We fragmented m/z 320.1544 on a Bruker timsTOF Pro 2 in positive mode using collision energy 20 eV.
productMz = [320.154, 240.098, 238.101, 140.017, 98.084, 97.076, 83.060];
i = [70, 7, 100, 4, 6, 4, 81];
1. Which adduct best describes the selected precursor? [M+H]+
2. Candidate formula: C15H21N5OS
3. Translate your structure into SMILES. CCc1ncsc1C(=O)N1CCN(C)C(c2nccn2C)C1
